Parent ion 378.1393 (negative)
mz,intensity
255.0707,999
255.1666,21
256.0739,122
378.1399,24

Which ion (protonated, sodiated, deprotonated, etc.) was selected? [M-H]-
Candidate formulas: C19H23ClFN3O2 (+0.8 ppm), C13H27F2NO7S (-2.8 ppm), C14H29ClF2NO4P (-6.6 ppm); 95 CHNOPSFCl formulas within 10 ppm
Which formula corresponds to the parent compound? C19H23ClFN3O2
Which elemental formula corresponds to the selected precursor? C19H22ClFN3O2-
What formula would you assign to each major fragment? 255.0707 C12H13ClFN2O-
RDBE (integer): 9
Tentative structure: O=C(Nc1ccc(F)c(Cl)c1)C1CCN(C(=O)NC2CC3CC3C2)CC1
Q: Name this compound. N1-{bicyclo[3.1.0]hexan-3-yl}-N4-(3-chloro-4-fluorophenyl)piperidine-1,4-dicarboxamide
Instrument: Bruker timsTOF Pro 2
CE: 20 eV
CCS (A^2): 199.9
